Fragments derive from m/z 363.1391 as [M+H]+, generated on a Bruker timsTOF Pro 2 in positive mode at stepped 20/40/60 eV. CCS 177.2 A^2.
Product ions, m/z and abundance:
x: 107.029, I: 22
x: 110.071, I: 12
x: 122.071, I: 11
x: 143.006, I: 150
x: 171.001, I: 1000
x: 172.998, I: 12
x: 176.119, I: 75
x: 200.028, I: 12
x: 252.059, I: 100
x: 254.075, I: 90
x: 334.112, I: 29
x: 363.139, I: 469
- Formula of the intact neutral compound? C18H20ClFN4O
- Which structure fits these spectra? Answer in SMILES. Cc1ccc(C(=O)N2CCC(n3ncc4c3CNC4)CC2)c(F)c1Cl
- Molecule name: 1-(3-chloro-2-fluoro-4-methylbenzoyl)-4-{1H,4H,5H,6H-pyrrolo[3,4-c]pyrazol-1-yl}piperidine
